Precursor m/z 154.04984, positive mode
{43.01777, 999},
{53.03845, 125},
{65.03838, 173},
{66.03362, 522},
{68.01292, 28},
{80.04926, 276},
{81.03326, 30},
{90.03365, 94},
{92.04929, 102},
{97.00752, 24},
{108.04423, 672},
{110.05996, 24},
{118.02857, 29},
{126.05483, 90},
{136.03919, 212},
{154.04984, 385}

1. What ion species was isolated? [M+H]+
2. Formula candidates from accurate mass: C7H7NO3 (-0.2 ppm), C5H9F2NS (+1.2 ppm)
3. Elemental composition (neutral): C7H7NO3
4. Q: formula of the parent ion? C7H8NO3+
5. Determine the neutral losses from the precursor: CH2O2 (formic acid (or H2O + CO)) to 108.04423
6. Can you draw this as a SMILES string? Cc1cc(C(=O)O)cc(=O)[nH]1
7. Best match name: 2-Hydroxy-6-methylisonicotinic acid
8. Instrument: Orbitrap ID-X
9. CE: NCE 45%
